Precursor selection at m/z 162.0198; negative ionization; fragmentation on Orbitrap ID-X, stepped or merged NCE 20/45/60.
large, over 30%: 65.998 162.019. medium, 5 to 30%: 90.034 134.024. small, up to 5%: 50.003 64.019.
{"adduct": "[M-H]-", "neutral_mass": "163.0269", "formula": "C8H5NO3", "rdbe": "7", "class": "Indoles and derivatives", "smiles": "O=C1Nc2cc(O)ccc2C1=O"}
